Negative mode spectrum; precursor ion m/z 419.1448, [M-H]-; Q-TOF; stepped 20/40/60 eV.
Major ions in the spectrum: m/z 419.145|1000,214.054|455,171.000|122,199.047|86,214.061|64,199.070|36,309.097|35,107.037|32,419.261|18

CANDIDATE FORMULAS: C21H25FN2O4S (+0.4 ppm), C11H21ClF4N10O (-0.9 ppm), C21H26ClFN4S (-7.1 ppm), C16H31ClF2N2O2S2 (+8.9 ppm); 192 CHNOPSFCl formulas within 10 ppm
FORMULA: C21H25FN2O4S
PRECURSOR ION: C21H24FN2O4S-
FRAGMENTS: 214.054 C9H12NO3S-
SMILES: CCCOc1ccc(S(=O)(=O)N2CCC(C(=O)Nc3ccc(F)cc3)CC2)cc1
